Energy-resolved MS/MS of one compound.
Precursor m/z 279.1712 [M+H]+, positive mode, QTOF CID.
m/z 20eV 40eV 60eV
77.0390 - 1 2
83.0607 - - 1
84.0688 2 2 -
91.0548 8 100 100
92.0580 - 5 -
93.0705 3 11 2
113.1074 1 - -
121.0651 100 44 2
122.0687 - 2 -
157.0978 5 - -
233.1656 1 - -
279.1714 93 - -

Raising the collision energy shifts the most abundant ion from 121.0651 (C8H9O+) to 91.0548 (C7H7+).
1. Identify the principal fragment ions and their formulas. 121.0651 C8H9O+, 93.0705 C7H9+, 91.0548 C7H7+
2. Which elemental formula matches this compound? C15H22N2O3
3. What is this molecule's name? 2-{4-[(2-methoxyphenyl)methyl]piperazin-1-yl}propanoic acid
4. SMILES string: OC(=O)C(C)N1CCN(Cc2ccccc2OC)CC1
